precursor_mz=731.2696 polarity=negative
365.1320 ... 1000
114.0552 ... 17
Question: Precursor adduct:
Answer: [2M-H]-
Question: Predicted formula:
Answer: C18H20F2N2O4
Question: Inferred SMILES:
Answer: O=C(NCC1(C(=O)O)CC1)C1CCN(C(=O)c2ccc(F)cc2F)CC1
Question: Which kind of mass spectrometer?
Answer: Bruker timsTOF Pro 2
Question: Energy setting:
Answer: 40 eV
Question: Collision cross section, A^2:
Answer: 268.1
